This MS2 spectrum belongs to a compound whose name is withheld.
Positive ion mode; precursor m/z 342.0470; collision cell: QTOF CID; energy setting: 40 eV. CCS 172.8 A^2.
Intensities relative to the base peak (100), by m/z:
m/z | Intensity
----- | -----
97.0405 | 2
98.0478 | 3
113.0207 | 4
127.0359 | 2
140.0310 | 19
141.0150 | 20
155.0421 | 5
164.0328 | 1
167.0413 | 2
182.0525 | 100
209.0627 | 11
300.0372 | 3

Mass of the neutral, [M+H]+ basis: 342.0470 - 1.0073 = 341.0397 Da
Of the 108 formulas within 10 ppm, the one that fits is C12H9F2N5O3S (+0.9 ppm, RDBE 10).
Given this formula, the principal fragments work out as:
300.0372 C10H8F2N5O2S+, loss of C2H2O
182.0525 C8H6F2N3+, loss of C4H4N2O3S
113.0207 C6H3F2+, loss of C6H7N5O3S
Suggested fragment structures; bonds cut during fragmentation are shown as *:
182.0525 *c1nc(-c2cc(F)cc(F)c2)n[nH]1
113.0207 *c1cc(F)cc(F)c1
Spectrum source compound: Cc1nc(CS(=O)(=O)c2nc(-c3cc(F)cc(F)c3)n[nH]2)no1, C12H9F2N5O3S.
